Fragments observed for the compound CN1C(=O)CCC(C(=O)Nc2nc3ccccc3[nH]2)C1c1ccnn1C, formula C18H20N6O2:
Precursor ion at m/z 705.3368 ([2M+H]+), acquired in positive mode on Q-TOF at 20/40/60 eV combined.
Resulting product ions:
mz           Height
-------------------------
134.0723     72
160.0510     461
194.1297     569
220.1068     45
231.0981     36
322.1306     212
353.1714     999
Ion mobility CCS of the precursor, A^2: 266.2
